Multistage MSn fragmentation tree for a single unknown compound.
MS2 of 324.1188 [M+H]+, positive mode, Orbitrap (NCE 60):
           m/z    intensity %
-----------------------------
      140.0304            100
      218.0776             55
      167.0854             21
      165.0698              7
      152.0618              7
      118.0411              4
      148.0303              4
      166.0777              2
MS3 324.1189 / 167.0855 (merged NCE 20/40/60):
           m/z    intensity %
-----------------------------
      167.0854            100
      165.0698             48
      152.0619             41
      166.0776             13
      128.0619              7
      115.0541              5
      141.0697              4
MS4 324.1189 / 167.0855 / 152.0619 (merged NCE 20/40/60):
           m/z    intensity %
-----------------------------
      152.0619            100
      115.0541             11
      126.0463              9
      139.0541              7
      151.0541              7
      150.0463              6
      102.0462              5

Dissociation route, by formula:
C20H16F2NO+, minus C7H5F2NO gives C13H11+, minus CH3 gives C12H8+
{"formula": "C20H15F2NO", "smiles": "O=C(Nc1c(F)cccc1F)C(c1ccccc1)c1ccccc1"}
